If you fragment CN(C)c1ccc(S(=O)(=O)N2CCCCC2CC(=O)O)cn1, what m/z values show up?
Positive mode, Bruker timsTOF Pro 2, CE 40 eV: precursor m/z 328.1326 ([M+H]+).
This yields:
79.0422   3%, 80.0500   5%, 82.0656   3%, 84.0812   9%, 92.0500   3%, 93.0577   11%, 94.0657   41%, 106.0530   3%, 107.0611   4%, 108.0686   7%, 109.0762   15%, 121.0764   71%, 122.0839   49%, 124.0763   5%, 137.0713   100%, 139.0872   24%, 142.0867   4%, 185.0384   31%, 187.0540   3%, 203.0489   4%
